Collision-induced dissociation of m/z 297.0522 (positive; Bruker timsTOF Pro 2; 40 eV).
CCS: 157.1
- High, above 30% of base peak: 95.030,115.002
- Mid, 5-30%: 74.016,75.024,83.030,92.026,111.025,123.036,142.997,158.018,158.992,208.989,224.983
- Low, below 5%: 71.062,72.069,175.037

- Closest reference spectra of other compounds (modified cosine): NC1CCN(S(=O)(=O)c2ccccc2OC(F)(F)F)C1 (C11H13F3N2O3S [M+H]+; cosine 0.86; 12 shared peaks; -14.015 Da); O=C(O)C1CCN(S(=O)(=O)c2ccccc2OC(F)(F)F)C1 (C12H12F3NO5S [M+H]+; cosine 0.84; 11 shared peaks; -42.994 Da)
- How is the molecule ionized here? [M+H]+
- Formula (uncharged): C10H11F3N2O3S
- Which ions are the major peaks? 224.983 C7H4F3O3S+; 208.989 C7H4F3O2S+; 72.069 C3H8N2+
- In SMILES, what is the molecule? O=S(=O)(NC1CNC1)c1ccccc1OC(F)(F)F
